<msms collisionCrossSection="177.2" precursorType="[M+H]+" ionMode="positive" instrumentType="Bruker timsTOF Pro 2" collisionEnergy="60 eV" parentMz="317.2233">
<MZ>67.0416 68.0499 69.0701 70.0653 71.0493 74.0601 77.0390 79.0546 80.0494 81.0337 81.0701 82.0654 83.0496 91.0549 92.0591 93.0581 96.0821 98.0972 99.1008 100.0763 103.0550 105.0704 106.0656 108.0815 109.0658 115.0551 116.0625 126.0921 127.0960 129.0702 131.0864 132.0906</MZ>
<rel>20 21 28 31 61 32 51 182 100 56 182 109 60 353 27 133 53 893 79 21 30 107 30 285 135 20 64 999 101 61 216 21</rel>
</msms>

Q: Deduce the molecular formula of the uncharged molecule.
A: C19H28N2O2
Q: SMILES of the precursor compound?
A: O=C(C1CCCNCC1)N1CCOC(CCc2ccccc2)C1
Q: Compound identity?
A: 4-[2-(2-phenylethyl)morpholine-4-carbonyl]azepane
